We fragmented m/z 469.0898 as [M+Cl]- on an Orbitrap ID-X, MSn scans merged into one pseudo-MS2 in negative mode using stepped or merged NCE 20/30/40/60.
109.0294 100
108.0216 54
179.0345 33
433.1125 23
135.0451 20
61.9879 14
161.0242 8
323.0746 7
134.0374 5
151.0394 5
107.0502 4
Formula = C21H22O10
Smiles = C(=O)(C=CC1(O)C=CC(=O)C=C1)OCC1OC(Oc2ccc(O)cc2)C(O)C(O)C1O
Name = Robustaside D
Main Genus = Grevillea
